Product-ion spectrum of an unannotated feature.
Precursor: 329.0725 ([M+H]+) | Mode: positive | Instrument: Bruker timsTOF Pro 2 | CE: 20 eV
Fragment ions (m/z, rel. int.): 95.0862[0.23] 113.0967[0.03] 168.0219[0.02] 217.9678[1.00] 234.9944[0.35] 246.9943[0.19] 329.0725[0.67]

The [M+H]+ assignment implies a neutral mass of 329.0725 - 1.0073 = 328.0652 Da.
Elemental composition C14H17ClN2O3S (+1.2 ppm, RDBE 7), picked from 93 formulas within 10 ppm.
Going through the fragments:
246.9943 C8H8ClN2O3S+, loss of C6H10
234.9944 C7H8ClN2O3S+, loss of C7H10
217.9678 C7H5ClNO3S+, loss of C7H13N
95.0862 C7H11+, loss of C7H7ClN2O3S
Bond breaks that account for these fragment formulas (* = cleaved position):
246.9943 *CN(*)C(=O)c1ccc(S(N)(=O)=O)cc1Cl
234.9944 *N(*)C(=O)c1ccc(S(N)(=O)=O)cc1Cl
217.9678 *C(=O)c1ccc(S(N)(=O)=O)cc1Cl
95.0862 *CC1CCCCC1*
Pretty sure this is 4-[(1R,6R)-7-azabicyclo[4.2.0]octane-7-carbonyl]-3-chlorobenzene-1-sulfonamide, C14H17ClN2O3S, SMILES NS(=O)(=O)c1ccc(C(=O)N2CC3CCCCC32)c(Cl)c1.
